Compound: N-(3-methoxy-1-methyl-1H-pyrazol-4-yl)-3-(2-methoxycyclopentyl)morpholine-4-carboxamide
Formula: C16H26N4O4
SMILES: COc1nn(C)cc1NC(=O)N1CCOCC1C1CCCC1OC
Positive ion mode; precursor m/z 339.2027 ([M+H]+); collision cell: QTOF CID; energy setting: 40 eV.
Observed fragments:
mz,intensity,formula
197.104,15,C8H13N4O2+
154.123,44,C9H16NO+
154.062,33,C6H8N3O2+
139.038,5,
126.067,7,C5H8N3O+
114.056,49,C5H8NO2+
93.070,5,C7H9+
86.061,100,C4H8NO+
